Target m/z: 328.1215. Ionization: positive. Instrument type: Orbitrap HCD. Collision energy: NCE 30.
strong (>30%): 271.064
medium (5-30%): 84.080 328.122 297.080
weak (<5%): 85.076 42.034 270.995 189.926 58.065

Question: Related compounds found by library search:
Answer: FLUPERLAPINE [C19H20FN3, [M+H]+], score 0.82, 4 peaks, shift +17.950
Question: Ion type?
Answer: [M+H]+
Question: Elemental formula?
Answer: C18H18ClN3O
Question: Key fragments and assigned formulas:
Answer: 297.080 C17H14ClN2O+; 271.064 C15H12ClN2O+; 84.080 C5H10N+
Question: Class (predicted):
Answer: Dibenzoxazepines
Question: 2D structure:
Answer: CN1CCN(C2=Nc3ccccc3Oc3ccc(Cl)cc32)CC1
Question: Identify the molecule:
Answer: loxapine
